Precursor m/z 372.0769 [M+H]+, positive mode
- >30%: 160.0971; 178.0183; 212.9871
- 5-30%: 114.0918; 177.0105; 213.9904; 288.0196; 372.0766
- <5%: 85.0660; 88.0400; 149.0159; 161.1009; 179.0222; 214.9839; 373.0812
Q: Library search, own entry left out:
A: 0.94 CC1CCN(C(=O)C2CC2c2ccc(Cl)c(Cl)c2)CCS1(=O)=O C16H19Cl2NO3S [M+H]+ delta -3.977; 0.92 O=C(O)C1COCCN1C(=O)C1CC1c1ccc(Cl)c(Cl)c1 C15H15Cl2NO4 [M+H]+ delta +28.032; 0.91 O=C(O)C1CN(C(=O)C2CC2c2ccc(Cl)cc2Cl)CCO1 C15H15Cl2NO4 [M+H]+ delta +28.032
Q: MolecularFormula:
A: C17H19Cl2NO4
Q: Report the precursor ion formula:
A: C17H20Cl2NO4+
Q: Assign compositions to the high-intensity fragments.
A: 288.0196 C12H12Cl2NO3+; 212.9871 C10H7Cl2O+; 160.0971 C7H14NO3+
Q: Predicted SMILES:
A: C1(N(CC(=O)O)C(=O)C2CC2c2ccc(Cl)cc2Cl)CCOCC1
Q: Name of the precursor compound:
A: 2-{1-[2-(2,4-dichlorophenyl)cyclopropyl]-N-(oxan-4-yl)formamido}acetic acid
Q: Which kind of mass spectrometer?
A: Bruker timsTOF Pro 2
Q: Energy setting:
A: 20 eV
Q: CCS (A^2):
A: 181.2
